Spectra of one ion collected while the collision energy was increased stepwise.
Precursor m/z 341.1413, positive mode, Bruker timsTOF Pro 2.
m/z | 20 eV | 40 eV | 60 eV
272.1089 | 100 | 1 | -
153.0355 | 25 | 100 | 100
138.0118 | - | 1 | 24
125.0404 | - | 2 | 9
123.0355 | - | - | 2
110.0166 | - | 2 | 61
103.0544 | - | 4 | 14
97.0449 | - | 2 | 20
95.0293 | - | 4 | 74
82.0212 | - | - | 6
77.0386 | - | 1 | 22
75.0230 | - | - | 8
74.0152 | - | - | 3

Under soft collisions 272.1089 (C16H15FNO2+) leads; under hard collisions 153.0355 (C8H6FO2+) leads.
Adduct	[M+H]+
Fragments	272.1089 C16H15FNO2+; 153.0355 C8H6FO2+; 103.0544 C8H7+; 97.0449 C6H6F+; 95.0293 C6H4F+; 77.0386 C6H5+
Formula	C18H17FN4O2
Smiles	COc1ccc(F)cc1C(=O)NC(Cn1cncn1)c1ccccc1
Name	5-fluoro-2-methoxy-N-[1-phenyl-2-(1H-1,2,4-triazol-1-yl)ethyl]benzamide
